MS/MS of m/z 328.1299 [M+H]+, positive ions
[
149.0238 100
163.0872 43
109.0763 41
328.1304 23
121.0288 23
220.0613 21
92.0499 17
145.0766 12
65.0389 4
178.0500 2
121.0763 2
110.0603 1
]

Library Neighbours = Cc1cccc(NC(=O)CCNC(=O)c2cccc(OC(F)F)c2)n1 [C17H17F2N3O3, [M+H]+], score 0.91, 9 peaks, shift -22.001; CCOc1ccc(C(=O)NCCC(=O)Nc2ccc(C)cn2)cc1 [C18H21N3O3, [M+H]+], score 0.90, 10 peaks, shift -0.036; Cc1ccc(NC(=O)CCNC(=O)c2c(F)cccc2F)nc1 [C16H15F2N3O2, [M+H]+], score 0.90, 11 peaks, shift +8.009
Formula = C17H17N3O4
Precursor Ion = C17H18N3O4+
Fragments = 163.0872 C9H11N2O+; 149.0238 C8H5O3+; 109.0763 C6H9N2+
Groups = amide; benzene ring; pyridine
Smiles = Cc1cccc(NC(=O)CCNC(=O)c2ccc3c(c2)OCO3)n1
Instrument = Bruker timsTOF Pro 2
Collision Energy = 20/40/60 eV combined
Ccs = 179.3
